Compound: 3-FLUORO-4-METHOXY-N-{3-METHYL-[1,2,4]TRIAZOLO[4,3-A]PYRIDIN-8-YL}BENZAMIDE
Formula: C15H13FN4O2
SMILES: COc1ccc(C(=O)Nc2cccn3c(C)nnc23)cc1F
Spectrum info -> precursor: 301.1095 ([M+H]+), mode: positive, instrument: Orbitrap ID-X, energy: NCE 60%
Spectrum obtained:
strong (>30%): 151.0427 [C8H6FNO+] 153.0344 [C8H6FO2+] 240.0807 242.0725
medium (5-30%): 95.0490 123.0352 143.0502 153.0462 227.0491 228.0570 252.0807 [C14H9FN4+] 268.0757 [C14H9FN4O+]
